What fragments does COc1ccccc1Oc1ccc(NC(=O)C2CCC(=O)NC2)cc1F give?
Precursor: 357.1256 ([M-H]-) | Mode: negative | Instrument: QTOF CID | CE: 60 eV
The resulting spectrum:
76.0197 [10%] | 96.0255 [3%] | 104.0144 [23%] | 124.0194 [5%] | 125.0281 [65%] | 136.0204 [3%] | 152.0153 [100%] | 179.0384 [8%] | 196.0403 [3%] | 197.0484 [4%] | 224.0354 [7%]
